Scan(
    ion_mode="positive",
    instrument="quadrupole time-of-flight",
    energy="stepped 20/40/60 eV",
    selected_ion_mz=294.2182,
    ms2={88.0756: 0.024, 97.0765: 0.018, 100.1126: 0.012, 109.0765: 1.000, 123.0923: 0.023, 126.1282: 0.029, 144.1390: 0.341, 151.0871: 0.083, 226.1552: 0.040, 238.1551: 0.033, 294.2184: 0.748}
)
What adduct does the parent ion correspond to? [M+H]+. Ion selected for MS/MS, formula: C16H28N3O2+. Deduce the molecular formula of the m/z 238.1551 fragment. C12H20N3O2+. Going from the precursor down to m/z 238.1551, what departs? C4H8. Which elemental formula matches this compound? C16H27N3O2. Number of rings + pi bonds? 5. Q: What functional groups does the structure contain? amide; pyrazole. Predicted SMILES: Cc1c(CCC(=O)N2CCCOC(C(C)C)C2)cnn1C. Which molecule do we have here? 3-(1,5-dimethyl-1H-pyrazol-4-yl)-1-[2-(propan-2-yl)-1,4-oxazepan-4-yl]propan-1-one.
